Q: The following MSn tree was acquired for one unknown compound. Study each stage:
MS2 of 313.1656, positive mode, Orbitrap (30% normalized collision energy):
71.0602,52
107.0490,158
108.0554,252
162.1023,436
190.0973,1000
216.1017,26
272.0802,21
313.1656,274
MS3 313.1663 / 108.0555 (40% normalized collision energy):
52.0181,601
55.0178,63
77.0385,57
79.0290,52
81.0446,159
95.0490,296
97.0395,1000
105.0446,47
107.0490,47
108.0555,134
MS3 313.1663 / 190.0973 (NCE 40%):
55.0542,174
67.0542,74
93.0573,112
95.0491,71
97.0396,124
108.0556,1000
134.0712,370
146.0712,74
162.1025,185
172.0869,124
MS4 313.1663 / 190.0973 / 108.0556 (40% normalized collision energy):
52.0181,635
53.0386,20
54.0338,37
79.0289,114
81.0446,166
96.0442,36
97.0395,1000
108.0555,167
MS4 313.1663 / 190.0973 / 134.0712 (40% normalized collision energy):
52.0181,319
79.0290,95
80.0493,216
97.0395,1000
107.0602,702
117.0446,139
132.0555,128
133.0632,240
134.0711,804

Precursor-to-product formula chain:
C17H21N4O2+, minus C12H15NO2 gives C5H6N3+
C17H21N4O2+, minus C7H9NO gives C10H12N3O+, minus C5H6O gives C5H6N3+
C17H21N4O2+, minus C7H9NO gives C10H12N3O+, minus C3H4O gives C7H8N3+
- What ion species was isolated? [M+H]+
- Composition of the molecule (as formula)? C17H20N4O2
- In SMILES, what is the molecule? O=C(NCc1cccc(O)c1)C1CCN(c2cnccn2)CC1
